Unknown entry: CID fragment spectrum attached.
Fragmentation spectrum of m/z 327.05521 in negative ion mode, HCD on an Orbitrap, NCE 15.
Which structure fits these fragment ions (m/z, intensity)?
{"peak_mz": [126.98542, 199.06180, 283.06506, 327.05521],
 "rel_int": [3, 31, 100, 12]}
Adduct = [M-H]-
Formula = C15H12N4O3S
Smiles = c1(NC(=O)c2ccc(C(=O)O)s2)cccc(-c2n[nH]c(C)n2)c1
